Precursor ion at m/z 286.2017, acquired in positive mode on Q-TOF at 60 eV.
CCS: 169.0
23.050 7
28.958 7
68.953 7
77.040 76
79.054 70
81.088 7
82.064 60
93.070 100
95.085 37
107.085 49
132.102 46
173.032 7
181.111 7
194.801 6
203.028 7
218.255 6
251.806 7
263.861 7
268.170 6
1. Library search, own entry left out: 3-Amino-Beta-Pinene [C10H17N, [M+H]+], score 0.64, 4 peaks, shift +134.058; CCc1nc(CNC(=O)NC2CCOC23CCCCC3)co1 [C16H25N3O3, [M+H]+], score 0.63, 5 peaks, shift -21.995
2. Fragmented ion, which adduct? [M+H]+
3. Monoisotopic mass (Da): 285.1940
4. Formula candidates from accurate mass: C15H27NO4 (+1.5 ppm), C16H28FNS (+6.2 ppm), C8H24FN7O3 (+6.9 ppm); 6 CHNOPSFCl formulas within 10 ppm
5. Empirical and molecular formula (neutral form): C15H27NO4
6. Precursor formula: C15H28NO4+
7. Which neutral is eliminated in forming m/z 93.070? C8H19NO4
8. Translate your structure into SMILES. CCC1CC(CC(=O)N2CC(OC)CC2CO)CCO1
